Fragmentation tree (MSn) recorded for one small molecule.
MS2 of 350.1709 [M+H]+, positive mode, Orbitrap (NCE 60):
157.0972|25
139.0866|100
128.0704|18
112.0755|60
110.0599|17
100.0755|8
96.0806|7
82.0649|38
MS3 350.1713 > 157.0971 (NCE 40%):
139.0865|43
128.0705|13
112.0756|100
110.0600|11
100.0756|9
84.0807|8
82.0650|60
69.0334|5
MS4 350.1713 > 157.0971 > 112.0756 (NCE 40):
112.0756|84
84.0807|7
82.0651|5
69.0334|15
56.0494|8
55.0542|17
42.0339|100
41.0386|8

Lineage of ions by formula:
C17H24N3O5+ -(C10H11NO3)-> C7H13N2O2+ -(CH3NO)-> C6H10NO+
Give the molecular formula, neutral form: C17H23N3O5. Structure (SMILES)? COC(=O)c1ccccc1N(C)C(=O)CN1CCCC(O)(C(N)=O)C1. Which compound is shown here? methyl 2-[2-(3-carbamoyl-3-hydroxypiperidin-1-yl)-N-methylacetamido]benzoate.
